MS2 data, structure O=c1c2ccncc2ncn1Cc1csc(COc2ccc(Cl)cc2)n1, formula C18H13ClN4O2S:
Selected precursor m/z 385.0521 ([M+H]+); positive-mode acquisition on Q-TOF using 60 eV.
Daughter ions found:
84.0035 <100> / 110.0066 <828> / 111.0133 <937> / 148.0511 <1000> / 161.0590 <107> / 186.0669 <105> / 187.0629 <129> / 258.0578 <134>
Ion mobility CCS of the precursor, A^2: 176.3
